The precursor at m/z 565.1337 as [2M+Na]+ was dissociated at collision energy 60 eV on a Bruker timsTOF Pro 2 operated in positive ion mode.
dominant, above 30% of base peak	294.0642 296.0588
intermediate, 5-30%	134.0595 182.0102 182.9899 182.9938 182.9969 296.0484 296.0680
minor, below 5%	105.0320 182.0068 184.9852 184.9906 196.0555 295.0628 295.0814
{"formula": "C11H14ClN3O3", "fragments": "182.0102 C5H6ClN3NaO+; 105.0320 C5H6NaO+", "groups": "carboxylic acid; amide; pyrazole; aryl chloride", "smiles": "Cn1cc(Cl)c(C(=O)NC2CCCC2C(=O)O)n1"}
